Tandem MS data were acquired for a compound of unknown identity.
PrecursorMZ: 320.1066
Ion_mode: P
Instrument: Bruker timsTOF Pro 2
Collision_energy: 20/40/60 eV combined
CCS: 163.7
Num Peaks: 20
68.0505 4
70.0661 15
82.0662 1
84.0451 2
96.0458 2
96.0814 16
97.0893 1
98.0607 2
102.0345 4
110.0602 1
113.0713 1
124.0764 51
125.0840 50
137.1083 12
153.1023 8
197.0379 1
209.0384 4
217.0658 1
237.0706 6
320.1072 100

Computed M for [M+H]+: 320.1066 - 1.0073 = 319.0993
60 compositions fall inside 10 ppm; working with C15H17N3O3S (+0.8 ppm; RDBE 9).
Fragment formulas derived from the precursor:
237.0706 C11H13N2O2S+, loss of C4H5NO
153.1023 C8H13N2O+, loss of C7H5NO2S
137.1083 C8H13N2+, loss of C7H5NO3S
125.0840 C7H11NO+, loss of C8H7N2O2S
124.0764 C7H10NO+, loss of C8H8N2O2S
96.0814 C6H10N+, loss of C9H8N2O3S
70.0661 C4H8N+, loss of C11H10N2O3S; pyrrolinium (proline/pyrrolidine immonium)
Answer: C15H17N3O3S, C=CCN1CCC(N(C)S(=O)(=O)c2ccccc2C#N)C1=O
